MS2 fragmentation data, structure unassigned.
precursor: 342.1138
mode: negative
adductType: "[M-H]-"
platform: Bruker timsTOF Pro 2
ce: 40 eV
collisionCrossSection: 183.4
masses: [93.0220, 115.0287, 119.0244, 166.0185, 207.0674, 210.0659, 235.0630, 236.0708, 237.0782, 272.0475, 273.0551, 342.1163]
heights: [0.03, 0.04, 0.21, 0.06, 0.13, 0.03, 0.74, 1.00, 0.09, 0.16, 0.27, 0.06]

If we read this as [M-H]-, the neutral should be 342.1138 + 1.0073 = 343.1211 Da.
For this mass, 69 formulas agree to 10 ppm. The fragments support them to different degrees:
C15H17N7OS -1.3 ppm, 99%
C17H18ClN5O +3.2 ppm, 99%
C15H14FN7O2 +5.2 ppm, 100%
Candidates C17H18ClN5O and C15H14FN7O2 share identical fragment coverage; final call C17H18ClN5O (+3.2 ppm, RDBE 11).
Observed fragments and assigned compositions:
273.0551 C13H10ClN4O-, loss of C4H7N
272.0475 C13H9ClN4O-, loss of C4H8N
235.0630 C13H7N4O-, loss of C4H10ClN
207.0674 C12H7N4-, loss of C5H10ClNO
119.0244 C6H3N2O-, loss of C11H14ClN3
Fragment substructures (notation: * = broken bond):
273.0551 *Oc1ccnc(CNc2ncc(Cl)c(C)c2C#N)c1
272.0475 *Oc1ccnc(CNc2ncc(Cl)c(C)c2C#N)c1
235.0630 *Oc1ccnc(CNc2ncc(*)c(C)c2C#N)c1
119.0244 *NCc1cc(O*)ccn1
Final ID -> Cc1c(Cl)cnc(NCc2cc(OC3CCNC3)ccn2)c1C#N | C17H18ClN5O
